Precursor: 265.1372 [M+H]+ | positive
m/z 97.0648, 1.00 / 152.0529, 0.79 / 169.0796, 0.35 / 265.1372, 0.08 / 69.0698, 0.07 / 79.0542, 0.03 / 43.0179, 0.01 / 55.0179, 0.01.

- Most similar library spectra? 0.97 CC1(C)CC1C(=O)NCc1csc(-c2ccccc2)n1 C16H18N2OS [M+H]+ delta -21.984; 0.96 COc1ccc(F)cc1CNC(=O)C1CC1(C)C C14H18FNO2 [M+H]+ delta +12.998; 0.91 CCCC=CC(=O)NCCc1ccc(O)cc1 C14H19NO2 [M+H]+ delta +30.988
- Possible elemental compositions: C14H20N2OS (+1.1 ppm), C13H22ClFO2 (+2.6 ppm), C11H21FN2O2S (-3.2 ppm), C12H22FO3P (+3.3 ppm), C9H15F3N6 (-4.2 ppm)
- Give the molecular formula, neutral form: C14H20N2OS
- Assign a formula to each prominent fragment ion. 169.0796 C8H13N2S+, 152.0529 C8H10NS+, 97.0648 C6H9O+
- Top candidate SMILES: CC1(C)CC1C(=O)NCc1nc2c(s1)CCCC2
- Which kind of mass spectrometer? Orbitrap ID-X
- Energy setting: 30% (normalized)
